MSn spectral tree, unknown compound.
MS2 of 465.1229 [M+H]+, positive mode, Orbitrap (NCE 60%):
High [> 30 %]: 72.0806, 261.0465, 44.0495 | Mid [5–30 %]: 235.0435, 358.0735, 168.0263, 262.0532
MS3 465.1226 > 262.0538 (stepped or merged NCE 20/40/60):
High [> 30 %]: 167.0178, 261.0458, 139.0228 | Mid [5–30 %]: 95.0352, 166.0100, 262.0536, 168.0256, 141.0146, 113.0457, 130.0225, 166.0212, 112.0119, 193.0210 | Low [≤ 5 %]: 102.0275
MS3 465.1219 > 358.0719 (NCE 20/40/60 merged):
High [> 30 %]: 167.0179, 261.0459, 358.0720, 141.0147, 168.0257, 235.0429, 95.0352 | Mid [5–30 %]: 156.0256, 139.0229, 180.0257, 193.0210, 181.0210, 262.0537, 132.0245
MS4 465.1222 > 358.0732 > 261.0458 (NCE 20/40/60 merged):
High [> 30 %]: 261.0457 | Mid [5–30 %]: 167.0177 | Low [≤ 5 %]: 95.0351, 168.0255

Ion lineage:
C18H19ClF5N6O+ -(C7H13ClF3N)-> C11H6F2N5O+
C18H19ClF5N6O+ -(C4H10ClN)-> C14H9F5N5O+
Neutral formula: C18H18ClF5N6O. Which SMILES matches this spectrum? CNCCCOc1cc(F)c(-c2c(Cl)nc3ncnn3c2NC(C)C(F)(F)F)c(F)c1. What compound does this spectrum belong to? Cevipabulin.
